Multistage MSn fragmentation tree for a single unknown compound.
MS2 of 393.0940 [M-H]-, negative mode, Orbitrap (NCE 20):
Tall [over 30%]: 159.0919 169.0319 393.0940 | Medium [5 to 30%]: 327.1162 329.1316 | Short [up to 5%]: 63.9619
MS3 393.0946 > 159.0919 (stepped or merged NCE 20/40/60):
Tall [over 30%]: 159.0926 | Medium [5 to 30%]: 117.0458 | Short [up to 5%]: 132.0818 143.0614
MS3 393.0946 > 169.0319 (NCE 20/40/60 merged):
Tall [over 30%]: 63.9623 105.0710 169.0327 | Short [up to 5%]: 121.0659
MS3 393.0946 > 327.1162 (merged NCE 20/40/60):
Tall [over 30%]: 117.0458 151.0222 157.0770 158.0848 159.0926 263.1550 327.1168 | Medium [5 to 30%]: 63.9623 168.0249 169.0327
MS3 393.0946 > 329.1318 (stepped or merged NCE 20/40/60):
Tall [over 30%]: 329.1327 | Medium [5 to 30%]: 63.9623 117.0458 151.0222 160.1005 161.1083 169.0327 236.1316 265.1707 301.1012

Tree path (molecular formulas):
C18H21N2O4S2- -(C8H10O4S2)-> C10H11N2-
C18H21N2O4S2- -(C10H12N2O2S)-> C8H9O2S-
C18H21N2O4S2- -(H2O2S)-> C18H19N2O2S-
C18H21N2O4S2- -(O2S)-> C18H21N2O2S-
Predicted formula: C18H22N2O4S2
Structural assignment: Cc1ccc(C)c(S(=O)(=O)Nc2ccc(N3CCCCS3(=O)=O)cc2)c1
